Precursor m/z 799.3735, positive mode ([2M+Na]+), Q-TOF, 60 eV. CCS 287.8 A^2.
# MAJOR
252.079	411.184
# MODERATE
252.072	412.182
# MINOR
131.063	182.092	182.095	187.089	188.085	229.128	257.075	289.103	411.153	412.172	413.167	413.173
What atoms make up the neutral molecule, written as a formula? C20H28N4O2S
Index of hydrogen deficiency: 9
Structure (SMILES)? CC(Sc1nnc(-c2ccc(C(C)(C)C)cc2)o1)C(=O)N1CCN(C)CC1
